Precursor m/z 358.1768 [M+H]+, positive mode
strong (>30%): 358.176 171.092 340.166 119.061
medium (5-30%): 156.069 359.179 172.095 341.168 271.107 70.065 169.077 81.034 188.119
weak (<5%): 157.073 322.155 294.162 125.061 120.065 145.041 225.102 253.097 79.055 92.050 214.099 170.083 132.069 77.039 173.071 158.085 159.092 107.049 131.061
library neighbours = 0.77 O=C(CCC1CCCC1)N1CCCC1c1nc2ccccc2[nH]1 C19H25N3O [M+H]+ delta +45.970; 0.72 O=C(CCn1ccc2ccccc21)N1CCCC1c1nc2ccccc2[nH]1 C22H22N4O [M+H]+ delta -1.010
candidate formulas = C13H29Cl2N5O2 (-0.9 ppm), C19H23N3O4 (+1.9 ppm), C19H23F4NO (-5.7 ppm), C12H20FN9O3 (+6.2 ppm), C16H33Cl2NOS (+9.9 ppm); 55 CHNOPSFCl formulas within 10 ppm
formula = C19H23N3O4
fragments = 340.166 C19H22N3O3+, 271.107 C15H15N2O3+, 171.092 C11H11N2+, 156.069 C10H8N2+, 119.061 C7H7N2+
groups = carboxylic acid, amide, benzene ring, pyrrolidine, imidazole
smiles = O=C(O)CCC1CC(C(=O)N2CCCC2c2nc3ccccc3[nH]2)CO1
instrument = Bruker timsTOF Pro 2
collision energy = 20/40/60 eV combined
ccs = 179.3
